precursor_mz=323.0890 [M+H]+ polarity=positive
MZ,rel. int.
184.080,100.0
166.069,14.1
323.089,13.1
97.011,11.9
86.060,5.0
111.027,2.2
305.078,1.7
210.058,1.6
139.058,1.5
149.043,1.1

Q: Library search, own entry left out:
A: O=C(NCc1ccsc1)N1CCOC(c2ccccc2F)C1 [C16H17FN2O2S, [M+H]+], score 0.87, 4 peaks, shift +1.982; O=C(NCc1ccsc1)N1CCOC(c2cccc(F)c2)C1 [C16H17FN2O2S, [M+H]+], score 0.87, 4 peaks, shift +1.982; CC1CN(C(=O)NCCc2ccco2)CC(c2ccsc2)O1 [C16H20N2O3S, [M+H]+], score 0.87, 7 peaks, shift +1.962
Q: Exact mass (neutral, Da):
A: 322.0810
Q: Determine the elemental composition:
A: C15H18N2O2S2
Q: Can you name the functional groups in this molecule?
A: urea; morpholine; thiophene
Q: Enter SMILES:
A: CC1CN(C(=O)NCc2ccsc2)CC(c2ccsc2)O1
Q: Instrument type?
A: Bruker timsTOF Pro 2
Q: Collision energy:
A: 20 eV
Q: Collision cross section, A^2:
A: 176.8
